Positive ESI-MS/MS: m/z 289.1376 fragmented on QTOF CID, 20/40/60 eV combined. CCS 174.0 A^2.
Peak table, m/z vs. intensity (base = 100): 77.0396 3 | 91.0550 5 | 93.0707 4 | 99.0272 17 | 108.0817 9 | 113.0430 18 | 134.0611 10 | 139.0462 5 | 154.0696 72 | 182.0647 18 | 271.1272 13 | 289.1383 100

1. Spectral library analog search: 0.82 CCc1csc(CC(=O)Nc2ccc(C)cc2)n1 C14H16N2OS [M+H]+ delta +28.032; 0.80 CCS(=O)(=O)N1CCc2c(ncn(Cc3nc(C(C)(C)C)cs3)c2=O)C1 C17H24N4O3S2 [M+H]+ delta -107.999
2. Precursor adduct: [M+H]+
3. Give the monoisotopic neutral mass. 288.1296
4. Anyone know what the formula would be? C16H20N2OS
5. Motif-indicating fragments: 77.0396 = phenyl
6. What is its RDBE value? 8
7. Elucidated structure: Cc1cccc(NC(=O)Cc2nc(C(C)(C)C)cs2)c1
8. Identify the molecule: 2-(4-tert-butyl-1,3-thiazol-2-yl)-N-(3-methylphenyl)acetamide
